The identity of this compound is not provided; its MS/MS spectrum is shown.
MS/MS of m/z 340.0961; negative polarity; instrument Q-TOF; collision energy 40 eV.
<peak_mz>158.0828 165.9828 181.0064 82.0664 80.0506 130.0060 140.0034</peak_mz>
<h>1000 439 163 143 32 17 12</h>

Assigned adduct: [M-H]-. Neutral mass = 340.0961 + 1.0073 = 341.1034 Da.
75 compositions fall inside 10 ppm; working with C16H20ClNO5 (+1.1 ppm; RDBE 7).
Fragment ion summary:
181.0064 C9H6ClO2-, loss of C7H13NO3
165.9828 C8H3ClO2-, loss of C8H16NO3
158.0828 C7H12NO3-, loss of C9H7ClO2
82.0664 C5H8N-, loss of C11H11ClO5
80.0506 C5H6N-, loss of C11H13ClO5
Observed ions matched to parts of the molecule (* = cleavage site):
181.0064 *C(=O)Cc1c(Cl)cccc1OC
165.9828 *Oc1cccc(Cl)c1CC(*)=O
158.0828 *N1CCCC1(COC)C(=O)O
Solution: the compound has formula C16H20ClNO5 and SMILES C(=O)(Cc1c(Cl)cccc1OC)N1CCCC1(COC)C(=O)O.
